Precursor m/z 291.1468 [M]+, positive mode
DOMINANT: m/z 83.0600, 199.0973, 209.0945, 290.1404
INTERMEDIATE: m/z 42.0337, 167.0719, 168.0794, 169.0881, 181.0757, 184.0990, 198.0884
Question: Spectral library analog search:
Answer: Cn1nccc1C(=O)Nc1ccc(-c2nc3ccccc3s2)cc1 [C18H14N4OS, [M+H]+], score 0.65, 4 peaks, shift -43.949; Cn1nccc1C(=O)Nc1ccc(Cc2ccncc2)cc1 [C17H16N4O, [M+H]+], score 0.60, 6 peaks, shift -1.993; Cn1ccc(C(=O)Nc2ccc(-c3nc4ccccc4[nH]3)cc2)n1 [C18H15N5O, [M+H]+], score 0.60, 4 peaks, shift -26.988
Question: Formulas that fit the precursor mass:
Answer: C16H21NO4 (+1.0 ppm), C9H21N7O2S (-1.4 ppm), C14H23F2NOS (+1.7 ppm), C17H17N5 (-3.6 ppm); 8 CHNOPSFCl formulas within 5 ppm
Question: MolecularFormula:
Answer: C17H17N5
Question: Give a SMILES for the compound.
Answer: Cc1cc(N)nc(Nc2ccc(Nc3ccccc3)cc2)n1
Question: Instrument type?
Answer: Orbitrap ID-X
Question: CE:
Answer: NCE 60
